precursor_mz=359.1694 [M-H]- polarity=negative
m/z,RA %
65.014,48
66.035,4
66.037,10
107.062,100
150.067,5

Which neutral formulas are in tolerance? C19H22F2N4O (+1.4 ppm), C15H27F3O6 (+2.0 ppm), C17H30ClN2O2P (+9.3 ppm); 62 CHNOPSFCl formulas within 10 ppm. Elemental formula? C19H22F2N4O. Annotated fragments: 150.067 C7H8N3O-, 107.062 C6H7N2-, 66.035 C4H4N-, 65.014 C3HN2-. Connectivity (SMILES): O=C(NC1CCN(Cc2ccc(F)c(F)c2)CC1)c1cc(C2CC2)[nH]n1. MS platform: Bruker timsTOF Pro 2. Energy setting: 60 eV. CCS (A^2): 200.5.
